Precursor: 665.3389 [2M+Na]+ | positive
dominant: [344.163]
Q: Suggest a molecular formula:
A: C18H24FNO3
Q: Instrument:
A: Bruker timsTOF Pro 2
Q: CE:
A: 40 eV
Q: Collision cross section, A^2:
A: 254.1
